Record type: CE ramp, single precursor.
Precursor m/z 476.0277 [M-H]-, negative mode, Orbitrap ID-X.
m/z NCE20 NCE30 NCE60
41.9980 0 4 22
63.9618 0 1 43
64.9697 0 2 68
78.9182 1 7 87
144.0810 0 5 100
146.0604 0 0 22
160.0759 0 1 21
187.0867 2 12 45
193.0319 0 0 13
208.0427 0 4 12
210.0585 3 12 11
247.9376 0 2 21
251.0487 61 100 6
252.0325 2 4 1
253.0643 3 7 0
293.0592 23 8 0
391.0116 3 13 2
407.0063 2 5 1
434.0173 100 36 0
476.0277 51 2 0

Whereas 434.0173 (C18H17BrN3O3S-) is the most intense fragment under gentle conditions, 144.0810 (C10H10N-) prevails under harsh ones.
MS2 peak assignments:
434.0173 C18H17BrN3O3S-; 391.0116 C17H16BrN2O2S-; 293.0592 C13H13N2O4S-; 251.0487 C11H11N2O3S-; 247.9376 C7H7BrNO2S-; 210.0585 C10H12NO2S-; 208.0427 C10H10NO2S-; 187.0867 C11H11N2O-
Empirical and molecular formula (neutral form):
C20H20BrN3O4S
Propose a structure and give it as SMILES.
Cc1noc(NC(C)=O)c1-c1ccc(C)c(S(=O)(=O)NCc2ccc(Br)cc2)c1
Annotated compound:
N-[4-(3-{[(4-BROMOPHENYL)METHYL]SULFAMOYL}-4-METHYLPHENYL)-3-METHYL-1,2-OXAZOL-5-YL]ACETAMIDE
